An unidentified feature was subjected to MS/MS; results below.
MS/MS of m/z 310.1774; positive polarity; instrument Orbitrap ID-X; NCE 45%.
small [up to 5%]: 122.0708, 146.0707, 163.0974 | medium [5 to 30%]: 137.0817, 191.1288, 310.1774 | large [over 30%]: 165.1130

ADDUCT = [M+H]+
PRECURSOR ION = C16H20N7+
FORMULA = C16H19N7
GROUPS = aniline nitrogen, nitrile, pyridine, piperazine, pyrimidine
SMILES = N(CC)c1ccnc(N2CCN(c3cccnc3C#N)CC2)n1
